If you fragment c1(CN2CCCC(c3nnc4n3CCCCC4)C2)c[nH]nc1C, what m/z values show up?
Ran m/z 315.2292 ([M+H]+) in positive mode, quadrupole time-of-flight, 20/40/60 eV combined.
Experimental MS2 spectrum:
95.061 23
136.088 8
137.095 4
150.103 4
152.119 7
164.119 12
192.150 28
221.177 100
233.176 2
315.229 28
CCS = 178.4
